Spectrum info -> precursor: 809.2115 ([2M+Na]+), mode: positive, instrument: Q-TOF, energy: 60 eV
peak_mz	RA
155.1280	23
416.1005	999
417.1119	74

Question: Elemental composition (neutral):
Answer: C19H15F4N3O2
Question: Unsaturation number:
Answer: 12
